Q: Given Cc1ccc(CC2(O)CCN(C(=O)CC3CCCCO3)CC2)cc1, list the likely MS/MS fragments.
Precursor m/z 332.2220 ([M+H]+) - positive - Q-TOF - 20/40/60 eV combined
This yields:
314.213 100 C20H28NO2+
332.223 87 C20H30NO3+
188.144 59 C13H18N+
171.118 22 C13H15+
105.071 20 C8H9+
85.066 19 C5H9O+
156.101 14 C8H14NO2+
143.087 13 C11H11+
127.076 10 C7H11O2+
159.118 9 C12H15+
146.098 8 C10H12N+
81.071 5 C6H9+
128.063 4 C10H8+
79.056 4 C6H7+
129.070 4 C10H9+
